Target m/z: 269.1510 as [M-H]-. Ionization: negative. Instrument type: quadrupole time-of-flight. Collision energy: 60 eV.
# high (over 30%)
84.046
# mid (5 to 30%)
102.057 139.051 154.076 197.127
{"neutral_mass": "270.1580", "formula": "C13H22N2O4", "groups": "carboxylic acid, amide, lactam", "smiles": "CC(C)C(C(=O)N(C)CCC(=O)O)N1CCCC1=O"}
